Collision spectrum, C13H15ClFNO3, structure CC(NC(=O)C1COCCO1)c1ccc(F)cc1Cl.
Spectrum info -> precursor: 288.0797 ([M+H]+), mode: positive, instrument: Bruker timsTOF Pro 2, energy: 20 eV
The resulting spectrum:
>30%: 157.022 [C8H7ClF+]. 5-30%: 87.045 [C4H7O2+],132.066 [C5H10NO3+]. <5%: 288.081 [C13H16ClFNO3+].
